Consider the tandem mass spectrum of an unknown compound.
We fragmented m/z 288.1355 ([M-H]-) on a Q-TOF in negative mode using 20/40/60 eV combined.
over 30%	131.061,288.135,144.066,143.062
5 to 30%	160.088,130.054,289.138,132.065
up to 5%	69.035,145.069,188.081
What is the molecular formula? C15H19N3O3. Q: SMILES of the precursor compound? O=C(NCCc1nc2ccccc2[nH]1)C1(O)CCOCC1. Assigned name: N-[2-(1H-1,3-benzodiazol-2-yl)ethyl]-4-hydroxyoxane-4-carboxamide.
